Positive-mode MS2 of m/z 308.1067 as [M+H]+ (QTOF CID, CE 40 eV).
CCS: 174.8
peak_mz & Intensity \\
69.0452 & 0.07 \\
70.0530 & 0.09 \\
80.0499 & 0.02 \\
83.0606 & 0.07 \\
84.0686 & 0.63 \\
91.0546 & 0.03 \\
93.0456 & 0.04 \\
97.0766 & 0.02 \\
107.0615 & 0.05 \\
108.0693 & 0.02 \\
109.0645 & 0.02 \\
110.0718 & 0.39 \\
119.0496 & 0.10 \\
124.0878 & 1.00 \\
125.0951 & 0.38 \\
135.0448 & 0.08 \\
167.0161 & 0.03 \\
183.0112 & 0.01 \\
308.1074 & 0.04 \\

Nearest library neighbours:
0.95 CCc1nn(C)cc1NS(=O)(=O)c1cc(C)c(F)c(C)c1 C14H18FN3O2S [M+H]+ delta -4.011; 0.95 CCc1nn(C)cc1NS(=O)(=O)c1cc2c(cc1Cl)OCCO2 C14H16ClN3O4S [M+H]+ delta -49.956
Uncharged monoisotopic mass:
307.0991
Formulas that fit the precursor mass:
C14H17N3O3S (+1.2 ppm), C11H15F6NO2 (-4.2 ppm), C12H22NO4PS (-4.2 ppm), C12H14FN7S (-6.9 ppm), C10H19ClN5O2P (+9.6 ppm); 47 CHNOPSFCl formulas within 10 ppm
Which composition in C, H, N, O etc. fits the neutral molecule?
C14H17N3O3S
Main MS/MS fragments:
124.0878 C6H10N3+, 119.0496 C8H7O+, 110.0718 C5H8N3+, 107.0615 C6H7N2+, 83.0606 C4H7N2+
Write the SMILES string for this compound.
CCc1nn(C)cc1NS(=O)(=O)c1ccc2c(c1)CCO2
